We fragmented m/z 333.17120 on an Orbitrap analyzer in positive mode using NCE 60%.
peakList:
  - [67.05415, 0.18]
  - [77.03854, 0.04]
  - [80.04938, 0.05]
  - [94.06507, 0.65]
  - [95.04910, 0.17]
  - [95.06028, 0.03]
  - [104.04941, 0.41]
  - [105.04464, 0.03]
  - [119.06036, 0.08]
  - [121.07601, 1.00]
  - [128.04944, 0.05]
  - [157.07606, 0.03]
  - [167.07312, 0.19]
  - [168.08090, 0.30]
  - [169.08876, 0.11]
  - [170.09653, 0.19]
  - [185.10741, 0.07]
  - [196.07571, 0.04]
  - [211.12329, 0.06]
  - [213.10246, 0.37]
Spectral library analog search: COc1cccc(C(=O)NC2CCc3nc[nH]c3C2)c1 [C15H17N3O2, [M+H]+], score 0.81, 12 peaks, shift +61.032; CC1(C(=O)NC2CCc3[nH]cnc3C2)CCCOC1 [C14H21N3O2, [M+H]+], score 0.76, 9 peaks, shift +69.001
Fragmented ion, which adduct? [M+H]+
Formulas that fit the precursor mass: C20H20N4O (+0.6 ppm), C9H25FN6O4S (-0.8 ppm), C10H18F2N10O (+1.8 ppm), C19H24O5 (+4.7 ppm); 23 CHNOPSFCl formulas within 5 ppm
Which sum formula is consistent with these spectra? C20H20N4O
What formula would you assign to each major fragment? 213.10246 C13H13N2O+; 170.09653 C12H12N+; 169.08876 C12H11N+; 168.08090 C12H10N+; 167.07312 C12H9N+; 121.07601 C7H9N2+; 104.04941 C7H6N+; 94.06507 C6H8N+
Structure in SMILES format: O=C(NC1CCc2nc[nH]c2C1)c1cc(C2CC2)nc2ccccc12
